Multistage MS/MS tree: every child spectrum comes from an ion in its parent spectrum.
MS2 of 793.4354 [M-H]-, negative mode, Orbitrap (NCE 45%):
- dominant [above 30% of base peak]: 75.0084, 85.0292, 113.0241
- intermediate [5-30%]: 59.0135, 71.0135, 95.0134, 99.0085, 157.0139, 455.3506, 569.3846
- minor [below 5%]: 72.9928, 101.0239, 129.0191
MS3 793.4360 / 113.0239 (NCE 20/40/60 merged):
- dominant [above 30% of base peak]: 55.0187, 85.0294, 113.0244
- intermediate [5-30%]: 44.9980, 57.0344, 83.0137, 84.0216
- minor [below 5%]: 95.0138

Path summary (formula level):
C42H65O14-, minus C37H60O11 gives C5H5O3-
Q: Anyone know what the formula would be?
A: C42H66O14
Q: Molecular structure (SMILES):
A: CC1(C)CCC2(C(=O)OC3OC(CO)C(O)C(O)C3O)CCC3(C)C(=CCC4C5(C)CCC(OC6OC(C(=O)O)C(O)C(O)C6O)C(C)(C)C5CCC43C)C2C1
Q: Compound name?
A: Wedelin
Q: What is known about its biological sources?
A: Panax japonicus, Chenopodium quinoa, Panax stipuleanatus and 3 more
